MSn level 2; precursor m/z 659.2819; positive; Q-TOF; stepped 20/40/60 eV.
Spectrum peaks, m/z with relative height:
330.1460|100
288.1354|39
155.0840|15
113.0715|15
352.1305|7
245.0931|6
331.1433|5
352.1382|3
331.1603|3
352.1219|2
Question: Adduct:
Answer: [2M+H]+
Question: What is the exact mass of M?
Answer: 329.1376
Question: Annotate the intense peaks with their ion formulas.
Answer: 330.1460 C17H20N3O4+; 288.1354 C15H18N3O3+; 245.0931 C13H13N2O3+; 113.0715 C5H9N2O+
Question: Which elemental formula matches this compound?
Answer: C17H19N3O4
Question: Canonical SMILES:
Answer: COc1ccccc1-c1cc(C(=O)N2CCN(C(C)=O)CC2)no1
